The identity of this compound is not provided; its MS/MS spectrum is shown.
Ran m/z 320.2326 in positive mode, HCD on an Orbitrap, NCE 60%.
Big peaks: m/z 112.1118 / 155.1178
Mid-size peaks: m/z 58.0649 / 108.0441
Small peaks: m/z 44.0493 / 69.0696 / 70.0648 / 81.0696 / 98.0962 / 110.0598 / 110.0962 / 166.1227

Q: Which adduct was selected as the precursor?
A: [M+H]+
Q: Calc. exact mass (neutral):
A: 319.2260
Q: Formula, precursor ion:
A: C18H30N3O2+
Q: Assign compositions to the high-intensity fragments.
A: 155.1178 C8H15N2O+, 112.1118 C7H14N+, 110.0962 C7H12N+, 110.0598 C6H8NO+, 108.0441 C6H6NO+, 70.0648 C4H8N+, 69.0696 C5H9+, 58.0649 C3H8N+
Q: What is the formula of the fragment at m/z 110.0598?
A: C6H8NO+
Q: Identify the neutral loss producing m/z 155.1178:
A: C10H15NO
Q: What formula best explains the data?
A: C18H29N3O2
Q: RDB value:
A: 6
Q: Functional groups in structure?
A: tertiary amine, urea, benzene ring, piperidine
Q: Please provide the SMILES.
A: CCCCOc1ccc(NC(=O)NCC2CCN(C)CC2)cc1
